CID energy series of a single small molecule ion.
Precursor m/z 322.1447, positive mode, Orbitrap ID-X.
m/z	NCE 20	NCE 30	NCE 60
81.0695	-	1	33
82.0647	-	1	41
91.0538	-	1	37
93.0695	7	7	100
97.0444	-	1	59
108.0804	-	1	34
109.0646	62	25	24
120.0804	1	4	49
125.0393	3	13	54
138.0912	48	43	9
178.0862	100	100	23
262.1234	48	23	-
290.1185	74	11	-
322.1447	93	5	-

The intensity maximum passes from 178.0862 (C10H12NO2+) at low energy to 93.0695 (C7H9+) at high energy.
Which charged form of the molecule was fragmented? [M+H]+. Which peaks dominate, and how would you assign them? 290.1185 C16H17FNO3+; 262.1234 C15H17FNO2+; 178.0862 C10H12NO2+; 138.0912 C8H12NO+; 125.0393 C7H6FO+; 120.0804 C8H10N+; 109.0646 C7H9O+; 108.0804 C7H10N+. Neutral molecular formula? C17H20FNO4. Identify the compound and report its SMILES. COC(=O)C1CC12CCN(C(=O)COc1ccc(F)cc1)CC2.
